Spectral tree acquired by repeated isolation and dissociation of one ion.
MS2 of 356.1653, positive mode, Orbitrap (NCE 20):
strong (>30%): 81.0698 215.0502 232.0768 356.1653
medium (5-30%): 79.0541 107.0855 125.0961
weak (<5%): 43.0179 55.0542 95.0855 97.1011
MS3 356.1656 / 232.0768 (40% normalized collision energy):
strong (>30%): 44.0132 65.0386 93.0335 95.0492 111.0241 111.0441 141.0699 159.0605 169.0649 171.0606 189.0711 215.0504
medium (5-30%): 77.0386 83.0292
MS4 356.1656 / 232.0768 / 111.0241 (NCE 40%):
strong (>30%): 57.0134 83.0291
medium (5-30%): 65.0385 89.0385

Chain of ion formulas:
C21H23FNO3+, minus C8H12O gives C13H11FNO2+, minus C7H7NO gives C6H4FO+
1. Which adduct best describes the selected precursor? [M+H]+
2. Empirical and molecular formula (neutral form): C21H22FNO3
3. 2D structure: O=C(NC1CCC12CCOCC2)c1cccc(Oc2ccc(F)cc2)c1
